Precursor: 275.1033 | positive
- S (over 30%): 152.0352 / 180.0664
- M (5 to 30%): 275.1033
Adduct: [M+H]+
Candidate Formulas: C14H14N2O4 (+2.4 ppm), C9H20F2N2OS2 (-9.1 ppm), C13H17F2O2P (+9.5 ppm), C7H19FN4O2S2 (+9.8 ppm); 34 CHNOPSFCl formulas within 10 ppm
Formula: C14H14N2O4
Groups: ester, amide, methoxy, pyridine, furan
Name: methyl 5-[ethyl(pyridin-4-yl)carbamoyl]furan-3-carboxylate
Smiles: CCN(C(=O)c1cc(C(=O)OC)co1)c1ccncc1
Instrument: Bruker timsTOF Pro 2
Collision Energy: 20 eV
Ccs: 167.4
